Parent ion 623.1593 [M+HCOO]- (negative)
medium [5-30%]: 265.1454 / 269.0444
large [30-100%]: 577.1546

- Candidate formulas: C19H33F2N4O10PS (-2.1 ppm), C17H27F4N8O8P (-2.5 ppm), C25H32Cl2F3N4O2P (+3.3 ppm), C27H30O14 (-4.3 ppm), C26H29Cl2F5N4O (-4.8 ppm); 401 CHNOPSFCl formulas within 5 ppm
- Neutral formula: C27H30O14
- Annotate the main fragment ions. 577.1546 C27H29O14-, 269.0444 C15H9O5-
- Which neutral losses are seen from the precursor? CH2O2 (formic acid from the adduct) to 577.1546
- Class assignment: Flavonoids / Flavonoid glycosides
- Canonical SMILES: CC1OC(Oc2ccc(-c3cc(=O)c4c(O)cc(OC5OC(CO)C(O)C(O)C5O)cc4o3)cc2)C(O)C(O)C1O
- MS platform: Orbitrap ID-X
- Energy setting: 20% (normalized)
